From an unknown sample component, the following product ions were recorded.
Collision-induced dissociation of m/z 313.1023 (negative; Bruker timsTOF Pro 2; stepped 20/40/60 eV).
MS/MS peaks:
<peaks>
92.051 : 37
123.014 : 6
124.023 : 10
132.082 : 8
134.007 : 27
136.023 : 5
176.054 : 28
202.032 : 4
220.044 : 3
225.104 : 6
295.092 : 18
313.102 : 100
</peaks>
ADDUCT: [M-H]-
FORMULA: C17H18N2O2S
GROUPS: amide; aniline nitrogen; benzene ring
SMILES: c1ccc2c(c1)N(CC(=O)Nc1ccccc1)CCCS2=O
